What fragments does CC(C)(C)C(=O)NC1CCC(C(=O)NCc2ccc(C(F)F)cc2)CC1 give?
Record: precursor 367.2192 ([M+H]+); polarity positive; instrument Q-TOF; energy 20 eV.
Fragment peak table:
367.2192 | 36% / 347.2133 | 100% / 327.2078 | 4% / 266.1357 | 54% / 265.1517 | 13% / 246.1291 | 7% / 210.1495 | 41% / 182.1543 | 60% / 158.0779 | 3% / 141.0515 | 7% / 138.0718 | 72% / 126.0917 | 13% / 102.0920 | 4%
